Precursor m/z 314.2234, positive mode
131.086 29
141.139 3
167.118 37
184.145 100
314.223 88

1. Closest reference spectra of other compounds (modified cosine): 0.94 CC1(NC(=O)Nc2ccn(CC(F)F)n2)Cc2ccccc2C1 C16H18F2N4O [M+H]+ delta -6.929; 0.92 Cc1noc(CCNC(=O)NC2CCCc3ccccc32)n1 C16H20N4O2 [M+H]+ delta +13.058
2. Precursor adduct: [M+H]+
3. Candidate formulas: C19H27N3O (+2.3 ppm), C17H32NO2P (-3.0 ppm), C18H32ClNO (-3.6 ppm), C14H27F4N3 (+6.4 ppm); 11 CHNOPSFCl formulas within 10 ppm
4. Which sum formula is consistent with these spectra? C19H27N3O
5. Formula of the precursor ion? C19H28N3O+
6. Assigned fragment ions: 184.145 C9H18N3O+, 167.118 C9H15N2O+, 141.139 C8H17N2+, 131.086 C10H11+
7. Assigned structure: CN1C2CCC1CN(C(=O)NC1CCCc3ccccc31)CC2
8. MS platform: Bruker timsTOF Pro 2
9. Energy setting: 20 eV
10. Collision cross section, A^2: 178.8
